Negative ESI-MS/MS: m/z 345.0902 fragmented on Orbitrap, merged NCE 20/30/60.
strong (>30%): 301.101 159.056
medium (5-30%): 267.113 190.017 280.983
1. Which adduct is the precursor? [M-H]-
2. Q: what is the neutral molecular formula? C17H18N2O4S
3. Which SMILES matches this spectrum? O=C(O)Cc1cccc(C(=O)Nc2ncc(CC3CCCO3)s2)c1
